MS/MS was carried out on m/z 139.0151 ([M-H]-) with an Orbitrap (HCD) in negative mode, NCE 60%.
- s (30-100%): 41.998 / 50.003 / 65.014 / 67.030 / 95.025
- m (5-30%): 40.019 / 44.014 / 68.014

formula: C5H4N2O3
smiles: O=C(O)c1c[nH]c(=O)cn1
